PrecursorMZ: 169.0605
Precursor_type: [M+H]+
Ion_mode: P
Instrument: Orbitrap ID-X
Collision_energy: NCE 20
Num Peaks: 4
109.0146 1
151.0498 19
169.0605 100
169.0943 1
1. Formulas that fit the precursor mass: C5H10F2N2S (-0.3 ppm), C7H8N2O3 (-1.6 ppm)
2. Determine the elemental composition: C7H8N2O3
3. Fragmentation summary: 151.0498 C7H7N2O2+
4. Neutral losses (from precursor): H2O (water) to 151.0498
5. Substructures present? carboxylic acid, pyrazole
6. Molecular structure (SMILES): O=C(O)c1cc2n(n1)CCCO2
7. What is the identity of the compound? 6,7-dihydro-5H-pyrazolo[5,1-b][1,3]oxazine-2-carboxylic acid
